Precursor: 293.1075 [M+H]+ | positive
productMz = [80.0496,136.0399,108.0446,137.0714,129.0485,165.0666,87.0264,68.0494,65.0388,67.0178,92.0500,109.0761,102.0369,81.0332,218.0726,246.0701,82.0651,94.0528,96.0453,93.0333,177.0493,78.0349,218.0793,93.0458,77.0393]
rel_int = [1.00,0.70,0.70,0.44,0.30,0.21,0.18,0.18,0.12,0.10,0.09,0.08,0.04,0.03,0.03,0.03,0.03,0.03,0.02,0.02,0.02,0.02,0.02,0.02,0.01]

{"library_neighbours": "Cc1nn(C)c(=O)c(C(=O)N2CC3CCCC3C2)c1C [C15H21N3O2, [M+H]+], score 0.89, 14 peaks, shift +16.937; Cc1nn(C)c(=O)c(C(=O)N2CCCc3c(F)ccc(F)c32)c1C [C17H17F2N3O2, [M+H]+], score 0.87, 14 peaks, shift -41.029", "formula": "C13H16N4O2S", "smiles": "Cc1nc(NC(=O)c2c(C)c(C)nn(C)c2=O)sc1C", "name": "N-(4,5-dimethyl-1,3-thiazol-2-yl)-2,5,6-trimethyl-3-oxo-2,3-dihydropyridazine-4-carboxamide", "instrument": "Bruker timsTOF Pro 2", "collision_energy": "60 eV", "ccs": "165.0"}
